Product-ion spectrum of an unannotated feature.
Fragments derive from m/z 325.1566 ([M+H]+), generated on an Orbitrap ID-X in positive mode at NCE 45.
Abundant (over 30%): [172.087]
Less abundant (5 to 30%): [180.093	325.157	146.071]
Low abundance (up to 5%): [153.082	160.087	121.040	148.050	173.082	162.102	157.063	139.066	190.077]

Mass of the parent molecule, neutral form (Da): 324.1499
PRECURSOR_FORMULA: C17H18FN6+
Based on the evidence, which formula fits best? C17H17FN6
What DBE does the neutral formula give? 12
Please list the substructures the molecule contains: aniline nitrogen, nitrile, pyridine, piperazine, pyrimidine, aryl fluoride
Inferred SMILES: N#Cc1cccc(N2CCN(c3ncnc(C4CC4)c3F)CC2)n1
